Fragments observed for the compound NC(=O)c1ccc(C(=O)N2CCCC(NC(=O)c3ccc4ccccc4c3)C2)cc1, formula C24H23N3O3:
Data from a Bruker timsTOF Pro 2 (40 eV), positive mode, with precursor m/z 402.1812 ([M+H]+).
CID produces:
small peaks (below 5%) at m/z 84.081 [C5H10N+].
mid-size peaks (5-30%) at m/z 127.055 [C10H7+], 148.040 [C8H6NO2+], 385.154 [C24H21N2O3+].
big peaks (above 30% of base peak) at m/z 155.050 [C11H7O+].
